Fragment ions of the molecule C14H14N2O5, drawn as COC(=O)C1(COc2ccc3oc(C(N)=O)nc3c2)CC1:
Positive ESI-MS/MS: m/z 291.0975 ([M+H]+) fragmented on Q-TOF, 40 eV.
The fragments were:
strong (>30%): 136.040 [C7H6NO2+] 162.019 [C8H4NO3+] 134.024 [C7H4NO2+] 113.060 [C6H9O2+]
medium (5-30%): 81.034 [C5H5O+] 179.046 [C8H7N2O3+] 109.029 [C6H5O2+] 106.030 [C6H4NO+] 186.055 [C11H8NO2+] 180.029 148.039 [C8H6NO2+] 85.066 [C5H9O+]
weak (<5%): 158.061 [C10H8NO+] 161.036 [C8H5N2O2+] 188.071 [C11H10NO2+] 160.040 [C9H6NO2+]
CCS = 238.2
